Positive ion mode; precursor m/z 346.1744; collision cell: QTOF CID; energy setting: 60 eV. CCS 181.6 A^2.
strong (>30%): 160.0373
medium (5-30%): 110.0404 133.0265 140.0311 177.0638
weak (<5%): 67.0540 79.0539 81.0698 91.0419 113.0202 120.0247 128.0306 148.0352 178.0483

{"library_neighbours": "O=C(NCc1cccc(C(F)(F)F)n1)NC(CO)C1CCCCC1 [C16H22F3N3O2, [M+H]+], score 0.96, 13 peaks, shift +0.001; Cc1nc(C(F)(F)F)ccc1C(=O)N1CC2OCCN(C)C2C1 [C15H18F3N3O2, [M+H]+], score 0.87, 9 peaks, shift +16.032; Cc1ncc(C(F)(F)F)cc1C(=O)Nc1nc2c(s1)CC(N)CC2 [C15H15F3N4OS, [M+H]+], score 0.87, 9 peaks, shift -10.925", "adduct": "[M+H]+", "candidate_formulas": "C16H22F3N3O2 (+2.1 ppm), C13H29ClFN3O2S (+5.3 ppm), C13H26F3N3O2S (-7.7 ppm), C16H28ClN3OS (+8.6 ppm), C19H19N7 (-8.9 ppm); 48 CHNOPSFCl formulas within 10 ppm", "formula": "C16H22F3N3O2", "precursor_ion": "C16H23F3N3O2+", "groups": "urea; pyridine; trifluoromethyl", "smiles": "C1C(CNC(=O)NCc2cccc(C(F)(F)F)n2)CCOC1(C)C", "name": "3-[(2,2-dimethyloxan-4-yl)methyl]-1-{[6-(trifluoromethyl)pyridin-2-yl]methyl}urea"}
